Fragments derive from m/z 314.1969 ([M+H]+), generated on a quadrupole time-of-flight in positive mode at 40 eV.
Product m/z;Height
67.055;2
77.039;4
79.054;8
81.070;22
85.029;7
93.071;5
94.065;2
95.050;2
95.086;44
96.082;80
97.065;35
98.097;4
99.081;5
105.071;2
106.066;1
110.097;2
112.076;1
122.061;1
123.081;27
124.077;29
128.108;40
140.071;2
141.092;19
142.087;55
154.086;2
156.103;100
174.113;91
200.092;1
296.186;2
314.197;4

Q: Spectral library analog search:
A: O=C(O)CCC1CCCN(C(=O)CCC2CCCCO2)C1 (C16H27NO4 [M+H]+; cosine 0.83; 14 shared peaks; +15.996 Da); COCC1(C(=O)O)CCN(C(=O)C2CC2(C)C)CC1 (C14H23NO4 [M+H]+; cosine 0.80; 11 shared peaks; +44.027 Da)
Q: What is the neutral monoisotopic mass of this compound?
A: 313.1889
Q: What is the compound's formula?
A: C16H27NO5
Q: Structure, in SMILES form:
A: COCC1(C(=O)O)CCN(C(=O)CCC2CCCCO2)CC1
Q: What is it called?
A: 4-(methoxymethyl)-1-[3-(oxan-2-yl)propanoyl]piperidine-4-carboxylic acid
